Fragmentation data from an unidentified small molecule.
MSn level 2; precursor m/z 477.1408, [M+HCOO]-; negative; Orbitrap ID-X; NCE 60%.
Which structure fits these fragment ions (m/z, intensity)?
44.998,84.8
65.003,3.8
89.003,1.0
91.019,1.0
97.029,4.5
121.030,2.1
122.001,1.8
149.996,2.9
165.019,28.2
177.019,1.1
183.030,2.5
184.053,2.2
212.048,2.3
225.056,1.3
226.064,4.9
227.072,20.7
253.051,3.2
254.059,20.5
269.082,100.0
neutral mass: 432.1420
precursor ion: C23H25O11-
fragments: 269.082 C16H13O4-; 254.059 C15H10O4-; 227.072 C14H11O3-; 226.064 C14H10O3-; 165.019 C8H5O4-; 97.029 C5H5O2-; 65.003 C4HO-; 44.998 CHO2-
formula: C22H24O9
rdbe: 11
groups: ketone; alcohol; methoxy; glycoside; benzene ring
smiles: COc1cc(OC2OC(CO)C(O)C(O)C2O)cc2c1C(=O)CC(c1ccccc1)O2
name: 5-MethoxyPinocembroside
